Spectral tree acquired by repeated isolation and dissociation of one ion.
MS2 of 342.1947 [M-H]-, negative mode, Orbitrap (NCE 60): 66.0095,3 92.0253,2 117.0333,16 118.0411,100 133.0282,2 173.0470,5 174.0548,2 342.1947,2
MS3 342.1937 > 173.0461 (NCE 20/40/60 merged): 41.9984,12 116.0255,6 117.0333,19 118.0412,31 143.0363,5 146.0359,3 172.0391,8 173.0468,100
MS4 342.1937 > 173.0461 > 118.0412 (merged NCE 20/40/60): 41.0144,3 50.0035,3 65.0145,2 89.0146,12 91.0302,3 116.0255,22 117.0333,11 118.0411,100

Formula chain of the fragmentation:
C18H24N5O2- -(C10H19NO)-> C8H5N4O- -(C2HNO)-> C6H4N3-
Formula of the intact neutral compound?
C18H25N5O2
Give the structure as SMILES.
O=C(NCC1(N2CCCCC2)CCOCC1)c1ccc2[nH]cnc2n1
Common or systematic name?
N-{[4-(piperidin-1-yl)oxan-4-yl]methyl}-3H-imidazo[4,5-b]pyridine-5-carboxamide
